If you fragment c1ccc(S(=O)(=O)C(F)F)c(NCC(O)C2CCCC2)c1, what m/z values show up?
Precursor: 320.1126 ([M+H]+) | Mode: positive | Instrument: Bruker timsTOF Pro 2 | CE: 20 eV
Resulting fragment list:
Major, over 30% at m/z 302.1022 [C14H18F2NO2S+] 220.0243 [C8H8F2NO2S+].
Moderate, 5 to 30% at m/z 320.1132 [C14H20F2NO3S+] 234.0398 [C9H10F2NO2S+] 208.0241 [C7H8F2NO2S+] 187.1358 [C13H17N+] 95.0862 [C7H11+].
Minor, up to 5% at m/z 222.0213 [C10H8NO3S+].
